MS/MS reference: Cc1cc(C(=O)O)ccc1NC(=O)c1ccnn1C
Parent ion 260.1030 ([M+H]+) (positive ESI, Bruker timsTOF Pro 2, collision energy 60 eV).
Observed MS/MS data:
150.0572: 10 (C8H8NO2+)
132.0436: 2 (C8H6NO+)
122.0609: 4 (C7H8NO+)
109.0396: 50 (C5H5N2O+)
107.0491: 49 (C7H7O+)
106.0670: 4 (C7H8N+)
106.0630: 4
104.0499: 8 (C7H6N+)
91.0548: 8 (C7H7+)
89.0381: 12 (C7H5+)
83.0609: 27 (C4H7N2+)
82.0280: 3
81.0448: 3 (C4H5N2+)
79.0545: 16 (C6H7+)
77.0386: 100 (C6H5+)
65.0389: 5
Collision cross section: 165.6
